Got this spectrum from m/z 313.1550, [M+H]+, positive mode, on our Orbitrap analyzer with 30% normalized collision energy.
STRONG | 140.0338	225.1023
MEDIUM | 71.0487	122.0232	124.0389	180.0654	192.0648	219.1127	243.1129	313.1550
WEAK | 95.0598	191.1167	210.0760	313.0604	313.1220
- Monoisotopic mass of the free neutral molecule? 312.1474
- Which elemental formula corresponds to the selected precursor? C18H21N2O3+
- MS2 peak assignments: 243.1129 C14H15N2O2+; 225.1023 C14H13N2O+; 192.0648 C10H10NO3+; 122.0232 C6H4NO2+; 71.0487 C4H7O+
- Fragment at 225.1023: C14H13N2O+
- Anyone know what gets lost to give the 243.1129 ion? C4H6O
- What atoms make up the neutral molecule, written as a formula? C18H20N2O3
- how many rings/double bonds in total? 10
- What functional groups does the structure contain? amide; benzene ring; pyridine
- Identify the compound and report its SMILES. Cc1ccc(NC(=O)c2cccnc2OC2CCOC2)cc1C
